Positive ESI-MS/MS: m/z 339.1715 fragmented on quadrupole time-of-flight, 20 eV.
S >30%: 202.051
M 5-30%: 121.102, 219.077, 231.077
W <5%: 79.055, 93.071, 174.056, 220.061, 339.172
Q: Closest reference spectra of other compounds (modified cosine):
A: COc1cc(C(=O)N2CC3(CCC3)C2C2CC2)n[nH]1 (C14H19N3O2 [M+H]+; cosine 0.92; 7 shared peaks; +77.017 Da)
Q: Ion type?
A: [M+H]+
Q: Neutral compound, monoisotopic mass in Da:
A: 338.1630
Q: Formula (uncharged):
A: C20H22N2O3
Q: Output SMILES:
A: C1CCC12CN(C(=O)c1ncoc1-c1ccc(OC)cc1)C2C1CC1
Q: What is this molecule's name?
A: 1-cyclopropyl-2-[5-(4-methoxyphenyl)-1,3-oxazole-4-carbonyl]-2-azaspiro[3.3]heptane
